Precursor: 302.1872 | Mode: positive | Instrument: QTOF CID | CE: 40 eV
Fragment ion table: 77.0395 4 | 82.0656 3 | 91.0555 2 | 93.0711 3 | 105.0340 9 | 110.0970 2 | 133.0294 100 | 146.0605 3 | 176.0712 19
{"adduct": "[M+H]+", "neutral_mass": "301.1790", "precursor_ion": "C17H24N3O2+", "fragments": "176.0712 C10H10NO2+; 133.0294 C8H5O2+; 105.0340 C7H5O+; 93.0711 C7H9+; 77.0395 C6H5+", "formula": "C17H23N3O2", "rdbe": "8", "groups": "amide; primary amine; secondary amine; benzene ring", "smiles": "C1CC2(C1)C(N)CC2NC(=O)c1cccc2c1OCCNC2"}
